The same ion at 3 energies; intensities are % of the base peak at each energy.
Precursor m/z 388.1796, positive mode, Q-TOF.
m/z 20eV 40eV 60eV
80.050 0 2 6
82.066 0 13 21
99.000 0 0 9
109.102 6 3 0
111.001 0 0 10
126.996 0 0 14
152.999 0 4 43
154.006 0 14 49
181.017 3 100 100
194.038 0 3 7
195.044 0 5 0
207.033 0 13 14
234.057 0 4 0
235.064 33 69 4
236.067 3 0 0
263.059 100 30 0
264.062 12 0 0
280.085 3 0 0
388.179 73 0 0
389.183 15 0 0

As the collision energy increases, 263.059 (C13H12ClN2O2+) gives way to 181.017 (C8H6ClN2O+) as the dominant ion.
Adduct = [M+H]+
Formula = C21H26ClN3O2
Smiles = O=C(NCC(C1CC1)C1CC1)C1CCN(c2noc3ccc(Cl)cc23)CC1
